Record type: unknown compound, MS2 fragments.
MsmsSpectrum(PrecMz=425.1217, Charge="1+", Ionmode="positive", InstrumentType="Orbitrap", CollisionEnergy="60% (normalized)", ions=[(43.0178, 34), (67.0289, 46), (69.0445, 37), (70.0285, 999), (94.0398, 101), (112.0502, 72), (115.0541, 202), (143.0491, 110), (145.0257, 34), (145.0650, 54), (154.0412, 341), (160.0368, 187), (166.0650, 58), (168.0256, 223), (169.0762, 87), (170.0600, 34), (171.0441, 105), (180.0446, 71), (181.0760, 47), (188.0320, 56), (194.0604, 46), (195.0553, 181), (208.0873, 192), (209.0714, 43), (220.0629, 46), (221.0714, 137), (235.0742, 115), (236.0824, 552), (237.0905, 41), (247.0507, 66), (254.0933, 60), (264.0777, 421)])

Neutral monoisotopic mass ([M+H]+): 425.1217 - 1.0073 = 424.1144 Da
Entry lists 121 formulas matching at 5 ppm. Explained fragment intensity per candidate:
C20H12N10O2 -0.1 ppm, 100%
C16H17FN6O7 +0.3 ppm, 99%
C22H15F3N4O2 -0.7 ppm, 100%
C17H21N4O7P -0.9 ppm, 99%
No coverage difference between C22H15F3N4O2 and C20H12N10O2 was observed; formula = C22H15F3N4O2 (-0.7 ppm, RDBE 16).
Main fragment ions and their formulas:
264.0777 C15H10N3O2+, loss of C7H6F3N
236.0824 C14H10N3O+, loss of C8H6F3NO
208.0873 C13H10N3+, loss of C9H6F3NO2
168.0256 C8H4F2NO+, loss of C14H12FN3O
115.0541 C9H7+, loss of C13H9F3N4O2
Structure: O(c1ccc2c(C(=O)Nc3cccc(C(F)(F)F)c3)cccc2c1)c1ccnc(N)n1 (C22H15F3N4O2).
